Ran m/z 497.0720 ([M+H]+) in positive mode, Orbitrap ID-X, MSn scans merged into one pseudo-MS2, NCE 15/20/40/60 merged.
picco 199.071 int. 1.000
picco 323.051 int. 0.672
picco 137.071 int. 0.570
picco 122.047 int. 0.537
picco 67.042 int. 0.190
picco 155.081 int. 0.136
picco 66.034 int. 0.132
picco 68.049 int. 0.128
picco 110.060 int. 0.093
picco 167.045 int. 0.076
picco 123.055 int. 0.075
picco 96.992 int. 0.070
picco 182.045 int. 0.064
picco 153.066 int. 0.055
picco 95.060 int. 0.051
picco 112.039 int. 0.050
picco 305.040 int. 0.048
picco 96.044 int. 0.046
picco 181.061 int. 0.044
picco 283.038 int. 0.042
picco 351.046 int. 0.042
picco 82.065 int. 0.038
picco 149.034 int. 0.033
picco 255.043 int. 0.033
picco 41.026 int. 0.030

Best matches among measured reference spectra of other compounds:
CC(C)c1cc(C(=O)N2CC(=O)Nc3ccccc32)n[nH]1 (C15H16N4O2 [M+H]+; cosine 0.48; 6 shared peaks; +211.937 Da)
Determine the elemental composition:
C15H18F2N6O7S2
Elemental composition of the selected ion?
C15H19F2N6O7S2+
SMILES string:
COC1(NC(=O)CSC(F)F)C(=O)N2C(C(=O)O)=C(CSc3nnnn3CCO)COC21
Q: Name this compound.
Flomoxef
